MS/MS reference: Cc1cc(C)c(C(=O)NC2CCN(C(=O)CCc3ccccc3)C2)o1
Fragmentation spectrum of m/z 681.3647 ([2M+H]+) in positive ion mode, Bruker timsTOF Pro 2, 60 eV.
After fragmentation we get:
123.045:999 209.129:490 105.070:208 163.087:95 70.067:91 97.066:87
